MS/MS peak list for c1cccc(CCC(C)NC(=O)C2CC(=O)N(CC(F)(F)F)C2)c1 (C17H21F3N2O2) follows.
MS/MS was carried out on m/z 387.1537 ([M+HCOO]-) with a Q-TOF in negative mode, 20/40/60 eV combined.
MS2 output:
#mass	Relative intensity [%]
230.119	100
341.149	51
202.124	18
321.143	17
98.025	11
